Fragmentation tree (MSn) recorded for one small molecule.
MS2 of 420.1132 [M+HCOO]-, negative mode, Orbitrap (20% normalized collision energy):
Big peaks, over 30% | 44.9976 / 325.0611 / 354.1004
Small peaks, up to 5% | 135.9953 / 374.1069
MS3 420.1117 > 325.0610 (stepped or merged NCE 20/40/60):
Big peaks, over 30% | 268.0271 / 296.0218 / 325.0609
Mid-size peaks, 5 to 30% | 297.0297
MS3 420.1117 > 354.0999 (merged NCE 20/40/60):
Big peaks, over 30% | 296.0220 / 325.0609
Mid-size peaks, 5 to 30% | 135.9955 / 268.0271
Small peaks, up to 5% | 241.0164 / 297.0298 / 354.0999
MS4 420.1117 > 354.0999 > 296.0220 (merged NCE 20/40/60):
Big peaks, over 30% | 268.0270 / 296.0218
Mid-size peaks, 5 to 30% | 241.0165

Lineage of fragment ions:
C20H20ClFN3O4- -(CH3FO2)-> C19H17ClN3O2- -(C4H10)-> C15H7ClN3O2-
- Predicted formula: C19H19ClFN3O2
- In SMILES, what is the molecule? CCOc1cc2ncnc(NCc3c(F)cccc3Cl)c2cc1OCC
